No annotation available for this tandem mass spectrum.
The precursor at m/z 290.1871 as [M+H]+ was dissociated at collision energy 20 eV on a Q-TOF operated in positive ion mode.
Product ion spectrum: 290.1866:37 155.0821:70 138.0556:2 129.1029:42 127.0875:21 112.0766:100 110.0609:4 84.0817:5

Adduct [M+H]+ -> M = 290.1871 - 1.0073 = 289.1798 Da
Candidates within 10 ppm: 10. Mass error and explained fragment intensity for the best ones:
C13H24FN3O3 -1.2 ppm, 99%
C16H23N3O2 +2.8 ppm, 100%
C9H20FN9O +8.1 ppm, 99%
C13H27N3O2S -8.9 ppm, 99%
Candidate C16H23N3O2 preferred (+2.8 ppm, RDBE 7); candidates such as C13H24FN3O3 achieve the same coverage only with more heteroatom kinds.
Explained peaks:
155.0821 C7H11N2O2+, loss of C9H13N
129.1029 C6H13N2O+, loss of C10H11NO
127.0875 C6H11N2O+, loss of C10H13NO
112.0766 C6H10NO+, loss of C10H14N2O
84.0817 C5H10N+, loss of C11H14N2O2; tetrahydropyridinium (piperidine type)
Possible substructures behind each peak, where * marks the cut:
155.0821 *C(=O)N1CCC(C(N)=O)CC1
129.1029 *N1CCC(C(N)=O)CC1
127.0875 *N1CCC(C(N)=O)CC1
84.0817 *C1CCN(*)CC1
The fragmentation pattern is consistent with Cc1cccc(CCNC(=O)N2CCC(C(N)=O)CC2)c1, formula C16H23N3O2.
